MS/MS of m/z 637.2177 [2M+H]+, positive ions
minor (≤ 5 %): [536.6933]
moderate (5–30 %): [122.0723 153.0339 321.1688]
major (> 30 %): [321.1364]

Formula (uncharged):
C16H18N2O3S
Moieties:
amide; sulfone; primary amine; benzene ring
Give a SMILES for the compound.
CC(N)C(=O)Nc1ccccc1CS(=O)(=O)c1ccccc1
Instrument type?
Bruker timsTOF Pro 2
CE:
stepped 20/40/60 eV
Collision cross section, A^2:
259.4
